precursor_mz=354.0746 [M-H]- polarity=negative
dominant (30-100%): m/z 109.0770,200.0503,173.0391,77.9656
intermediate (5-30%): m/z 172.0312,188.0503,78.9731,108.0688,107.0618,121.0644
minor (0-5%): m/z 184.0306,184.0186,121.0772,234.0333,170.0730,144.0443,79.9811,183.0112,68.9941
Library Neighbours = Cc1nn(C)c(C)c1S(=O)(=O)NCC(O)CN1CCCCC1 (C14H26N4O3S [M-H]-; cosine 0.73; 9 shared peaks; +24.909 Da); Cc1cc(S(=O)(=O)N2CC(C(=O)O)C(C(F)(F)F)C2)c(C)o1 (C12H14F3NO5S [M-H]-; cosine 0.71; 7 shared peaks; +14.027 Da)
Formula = C12H16F3N3O4S
Fragments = 200.0503 C7H10N3O2S-; 188.0503 C6H10N3O2S-; 184.0186 C6H6N3O2S-; 173.0391 C6H9N2O2S-; 109.0770 C6H9N2-; 107.0618 C6H7N2-; 78.9731 HNO2S-; 77.9656 NO2S-
Smiles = Cc1nn(C)c(C)c1S(=O)(=O)N1CC(C(=O)O)C(C(F)(F)F)C1
Name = (3S,4S)-4-(trifluoromethyl)-1-[(1,3,5-trimethyl-1H-pyrazol-4-yl)sulfonyl]pyrrolidine-3-carboxylic acid
Instrument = Bruker timsTOF Pro 2
Collision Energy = 60 eV
Ccs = 164.8
